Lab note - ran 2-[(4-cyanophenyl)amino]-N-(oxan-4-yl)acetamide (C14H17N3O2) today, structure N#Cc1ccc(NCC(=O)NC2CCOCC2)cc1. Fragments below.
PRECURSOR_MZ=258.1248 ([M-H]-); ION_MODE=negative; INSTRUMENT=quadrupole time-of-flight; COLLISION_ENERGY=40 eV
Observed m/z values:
102.035 (100, C7H4N-), 117.046 (7, C7H5N2-), 131.061 (7, C8H7N2-), 116.037 (5, C7H4N2-), 115.030 (2, C7H3N2-)
Ion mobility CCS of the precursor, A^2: 166.1
